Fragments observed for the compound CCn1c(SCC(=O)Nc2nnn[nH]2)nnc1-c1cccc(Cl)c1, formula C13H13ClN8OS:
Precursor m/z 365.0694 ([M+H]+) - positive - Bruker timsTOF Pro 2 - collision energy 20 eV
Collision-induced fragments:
280.0314 100.0 <C12H11ClN3OS+>, 240.0362 77.1 <C10H11ClN3S+>, 337.0640 53.9, 365.0699 19.1 <C13H14ClN8OS+>, 98.0353 9.0
Collision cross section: 186.8
